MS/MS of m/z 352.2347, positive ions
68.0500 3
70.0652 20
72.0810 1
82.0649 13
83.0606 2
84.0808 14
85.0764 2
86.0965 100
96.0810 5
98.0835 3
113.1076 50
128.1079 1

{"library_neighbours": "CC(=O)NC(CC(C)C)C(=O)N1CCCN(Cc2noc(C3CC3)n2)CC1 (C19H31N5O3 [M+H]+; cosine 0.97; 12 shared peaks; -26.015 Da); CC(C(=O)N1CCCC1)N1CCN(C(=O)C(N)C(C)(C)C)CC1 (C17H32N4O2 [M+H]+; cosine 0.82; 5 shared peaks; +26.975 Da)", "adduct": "[M+H]+", "candidate_formulas": "C17H29N5O3 (+1.1 ppm), C15H26FN9 (-6.0 ppm), C14H33N5O3S (-8.5 ppm), C17H34FNO3S (+8.8 ppm), C12H27F2N9O (-9.2 ppm); 16 CHNOPSFCl formulas within 10 ppm", "formula": "C17H29N5O3", "fragments": "113.1076 C6H13N2+, 86.0965 C5H12N+, 84.0808 C5H10N+, 82.0649 C5H8N+, 70.0652 C4H8N+", "name": "N-[(2S)-4-methyl-1-{4-[(5-methyl-1,2,4-oxadiazol-3-yl)methyl]-1,4-diazepan-1-yl}-1-oxopentan-2-yl]acetamide", "smiles": "C1CCN(Cc2noc(C)n2)CCN1C(=O)C(CC(C)C)NC(C)=O", "instrument": "Bruker timsTOF Pro 2", "collision_energy": "60 eV", "ccs": "184.8"}
